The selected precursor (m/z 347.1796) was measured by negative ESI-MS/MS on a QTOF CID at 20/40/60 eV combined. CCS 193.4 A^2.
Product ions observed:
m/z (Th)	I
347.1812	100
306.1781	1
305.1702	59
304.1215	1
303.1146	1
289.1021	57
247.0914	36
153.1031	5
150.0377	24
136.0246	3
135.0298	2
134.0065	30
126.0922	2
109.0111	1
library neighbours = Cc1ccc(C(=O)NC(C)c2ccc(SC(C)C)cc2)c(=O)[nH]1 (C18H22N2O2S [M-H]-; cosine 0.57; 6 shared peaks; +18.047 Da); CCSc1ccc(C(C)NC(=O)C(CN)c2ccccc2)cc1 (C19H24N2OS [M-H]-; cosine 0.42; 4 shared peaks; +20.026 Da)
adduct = [M-H]-
neutral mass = 348.1871
formula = C19H28N2O2S
neutral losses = C2H2O (ketene) to 305.1702
smiles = CC(=O)N1CCC(C(=O)NC(C)c2ccc(SC(C)C)cc2)CC1
